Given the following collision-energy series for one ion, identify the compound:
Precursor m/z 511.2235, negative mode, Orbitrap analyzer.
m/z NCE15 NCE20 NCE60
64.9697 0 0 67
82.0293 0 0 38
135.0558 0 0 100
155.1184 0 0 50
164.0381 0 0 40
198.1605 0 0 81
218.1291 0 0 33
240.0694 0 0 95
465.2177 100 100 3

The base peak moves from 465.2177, C22H33N4O5S-, at the lowest energy to 135.0558, C7H7N2O-, at the highest.
1. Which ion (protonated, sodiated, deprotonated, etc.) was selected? [M+HCOO]-
2. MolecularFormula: C22H34N4O5S
3. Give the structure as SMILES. CCC(C)NC(=O)CN1CCN(C(=O)c2ccc(S(=O)(=O)NCC3CCCO3)cc2)CC1
